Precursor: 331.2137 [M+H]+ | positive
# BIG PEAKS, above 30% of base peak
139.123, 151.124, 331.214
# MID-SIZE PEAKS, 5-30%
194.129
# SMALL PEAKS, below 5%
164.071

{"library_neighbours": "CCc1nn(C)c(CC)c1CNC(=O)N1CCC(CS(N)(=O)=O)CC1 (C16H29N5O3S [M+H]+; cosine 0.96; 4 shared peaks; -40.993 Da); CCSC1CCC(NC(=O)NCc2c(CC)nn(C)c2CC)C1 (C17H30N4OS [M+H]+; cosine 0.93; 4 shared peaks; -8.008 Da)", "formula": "C18H26N4O2", "fragments": "194.129 C10H16N3O+, 151.124 C9H15N2+, 139.123 C8H15N2+", "groups": "urea, furan, pyrazole", "smiles": "CCc1nn(C)c(CC)c1CNC(=O)N1CCCc2occc2C1", "name": "N-[(3,5-diethyl-1-methyl-1H-pyrazol-4-yl)methyl]-4H,5H,6H,7H,8H-furo[3,2-c]azepine-5-carboxamide", "instrument": "Bruker timsTOF Pro 2", "collision_energy": "20 eV", "ccs": "180.3"}
